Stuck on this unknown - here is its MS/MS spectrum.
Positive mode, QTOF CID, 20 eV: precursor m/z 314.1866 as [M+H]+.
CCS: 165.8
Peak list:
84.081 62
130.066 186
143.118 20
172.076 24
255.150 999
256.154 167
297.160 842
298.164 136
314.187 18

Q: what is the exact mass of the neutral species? 313.1790. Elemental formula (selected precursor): C18H24N3O2+. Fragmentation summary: 297.160 C18H21N2O2+; 255.150 C16H19N2O+; 130.066 C9H8N+; 84.081 C5H10N+. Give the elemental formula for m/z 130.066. C9H8N+. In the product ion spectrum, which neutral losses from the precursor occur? H3N (ammonia) to 297.160. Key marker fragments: 84.081 = tetrahydropyridinium (piperidine type). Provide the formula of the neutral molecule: C18H23N3O2. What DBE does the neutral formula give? 9. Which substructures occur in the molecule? amide, benzene ring, indole, piperidine. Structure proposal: C(=O)(CCn1ccc2ccccc21)N1CCCCC1CC(N)=O.
